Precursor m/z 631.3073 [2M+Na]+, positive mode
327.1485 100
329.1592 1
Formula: C17H21FN2O2
Precursor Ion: C34H42F2N4NaO4+
Instrument: Bruker timsTOF Pro 2
Collision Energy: 40 eV
Ccs: 242.1
